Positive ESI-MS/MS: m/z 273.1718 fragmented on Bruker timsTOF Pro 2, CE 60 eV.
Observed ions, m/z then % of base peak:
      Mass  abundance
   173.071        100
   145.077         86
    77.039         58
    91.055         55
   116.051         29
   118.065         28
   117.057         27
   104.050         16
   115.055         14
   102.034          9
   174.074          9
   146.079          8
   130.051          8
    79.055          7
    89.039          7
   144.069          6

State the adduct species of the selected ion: [M+H]+. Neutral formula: C15H20N4O. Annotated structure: Cc1ccc2c(C(=O)N3CCCC(N)C3)cnn2c1C.
